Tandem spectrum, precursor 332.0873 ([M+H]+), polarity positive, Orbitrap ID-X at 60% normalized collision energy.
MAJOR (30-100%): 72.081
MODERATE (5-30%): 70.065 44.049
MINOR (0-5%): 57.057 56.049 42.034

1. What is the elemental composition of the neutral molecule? C18H18ClNOS
2. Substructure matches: tertiary amine; benzene ring; aryl chloride
3. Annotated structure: c1cc2c(cc1Cl)C(OCCN(C)C)=Cc1ccccc1S2
4. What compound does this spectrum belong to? zotepine
